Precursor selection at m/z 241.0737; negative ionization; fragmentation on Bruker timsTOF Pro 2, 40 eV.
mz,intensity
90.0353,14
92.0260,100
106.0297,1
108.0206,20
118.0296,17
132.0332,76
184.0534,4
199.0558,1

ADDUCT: [M-H]-
NEUTRAL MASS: 242.0804
FORMULA: C12H10N4O2
FRAGMENTS: 132.0332 C7H4N2O-
SMILES: COc1ccccc1-c1noc(-c2ccn[nH]2)n1
